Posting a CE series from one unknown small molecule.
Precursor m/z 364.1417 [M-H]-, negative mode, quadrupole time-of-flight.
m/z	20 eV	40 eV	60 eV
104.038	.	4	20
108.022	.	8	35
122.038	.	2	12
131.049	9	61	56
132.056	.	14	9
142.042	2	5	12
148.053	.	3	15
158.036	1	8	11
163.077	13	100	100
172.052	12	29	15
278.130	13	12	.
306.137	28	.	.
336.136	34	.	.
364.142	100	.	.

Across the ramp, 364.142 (C19H18N5O3-) is the base peak at the low end and 163.077 (C10H11O2-) at the high end.
Question: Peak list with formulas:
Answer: 306.137 C17H16N5O-, 163.077 C10H11O2-, 131.049 C9H7O-
Question: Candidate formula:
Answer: C19H19N5O3
Question: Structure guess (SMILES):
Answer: CC1(C)Cc2cccc(OCC(=O)Nc3cccc(-n4cnnn4)c3)c2O1
